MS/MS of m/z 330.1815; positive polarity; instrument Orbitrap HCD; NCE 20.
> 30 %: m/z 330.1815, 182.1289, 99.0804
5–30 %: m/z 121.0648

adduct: [M+H]+
formula: C18H23N3O3
groups: amide, methoxy, benzene ring, pyrazole
smiles: COc1ccccc1CC(=O)Nc1cnn(CC2CCOCC2)c1
